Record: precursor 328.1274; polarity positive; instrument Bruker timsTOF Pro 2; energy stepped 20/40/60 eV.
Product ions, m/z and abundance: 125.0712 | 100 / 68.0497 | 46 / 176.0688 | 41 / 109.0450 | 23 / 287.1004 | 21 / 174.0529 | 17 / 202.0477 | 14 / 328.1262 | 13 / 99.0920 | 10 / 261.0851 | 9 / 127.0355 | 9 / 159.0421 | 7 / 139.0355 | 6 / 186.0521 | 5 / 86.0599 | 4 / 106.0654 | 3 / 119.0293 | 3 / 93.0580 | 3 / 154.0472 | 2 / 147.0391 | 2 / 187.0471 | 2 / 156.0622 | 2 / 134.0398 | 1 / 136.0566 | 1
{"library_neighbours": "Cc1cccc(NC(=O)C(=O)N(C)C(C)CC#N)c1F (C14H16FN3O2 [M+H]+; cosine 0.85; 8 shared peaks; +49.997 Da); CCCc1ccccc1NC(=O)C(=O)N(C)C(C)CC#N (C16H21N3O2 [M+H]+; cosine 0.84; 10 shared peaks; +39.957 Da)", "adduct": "[M+H]+", "formula": "C15H16F3N3O2", "fragments": "176.0688 C8H9F3N+, 125.0712 C6H9N2O+, 68.0497 C4H6N+", "smiles": "CC(CC#N)N(C)C(=O)C(=O)Nc1cccc(CC(F)(F)F)c1"}
